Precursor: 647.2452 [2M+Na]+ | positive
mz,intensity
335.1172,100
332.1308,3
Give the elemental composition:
C18H17FN2O2
Which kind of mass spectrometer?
Bruker timsTOF Pro 2
Collision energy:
20 eV
Collision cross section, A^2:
246.2
